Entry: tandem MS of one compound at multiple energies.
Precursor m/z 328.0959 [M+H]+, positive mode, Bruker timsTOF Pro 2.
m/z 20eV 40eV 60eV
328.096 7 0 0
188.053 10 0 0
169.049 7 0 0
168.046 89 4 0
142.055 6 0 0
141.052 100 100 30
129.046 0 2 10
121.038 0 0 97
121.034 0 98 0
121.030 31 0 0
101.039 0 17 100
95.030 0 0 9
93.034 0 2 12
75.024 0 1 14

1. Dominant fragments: 168.046 C8H7FNO2+; 121.030 C7H5O2+; 93.034 C6H5O+
2. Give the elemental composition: C16H13F4NO2
3. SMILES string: c1(F)ccc(C(C)NC(=O)c2ccccc2OC(F)F)c(F)c1
